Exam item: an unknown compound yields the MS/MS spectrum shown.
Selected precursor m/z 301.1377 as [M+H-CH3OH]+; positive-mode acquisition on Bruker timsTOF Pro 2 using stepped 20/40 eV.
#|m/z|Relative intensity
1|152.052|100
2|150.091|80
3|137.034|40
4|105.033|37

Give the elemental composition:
C18H24N2O2S
Top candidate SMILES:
COc1cc(C)c(CNC(C)c2csc(C3CC3)n2)cc1OC
What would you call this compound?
[1-(2-cyclopropyl-1,3-thiazol-4-yl)ethyl][(4,5-dimethoxy-2-methylphenyl)methyl]amine
